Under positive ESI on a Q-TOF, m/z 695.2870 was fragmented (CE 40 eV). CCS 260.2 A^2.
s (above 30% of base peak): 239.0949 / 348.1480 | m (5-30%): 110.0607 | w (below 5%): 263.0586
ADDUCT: [2M+H]+
FORMULA: C18H22ClN3O2
FRAGMENTS: 348.1480 C18H23ClN3O2+; 239.0949 C12H16ClN2O+; 110.0607 C6H8NO+
SMILES: Cc1nc(CNc2ccc(C(=O)N3CCCCC3)c(Cl)c2)oc1C
